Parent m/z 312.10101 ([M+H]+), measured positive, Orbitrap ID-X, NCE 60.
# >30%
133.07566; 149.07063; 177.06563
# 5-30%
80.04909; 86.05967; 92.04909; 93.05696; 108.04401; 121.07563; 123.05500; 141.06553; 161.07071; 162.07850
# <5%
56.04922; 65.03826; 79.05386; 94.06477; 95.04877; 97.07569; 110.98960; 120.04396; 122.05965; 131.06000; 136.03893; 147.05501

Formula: C13H17N3O4S
Name: 4-{[5-(3,4-DIMETHYL-1H-PYRAZOL-5-YL)FURAN-2-YL]SULFONYL}MORPHOLINE
Smiles: S(=O)(=O)(c1ccc(-c2n[nH]c(C)c2C)o1)N1CCOCC1
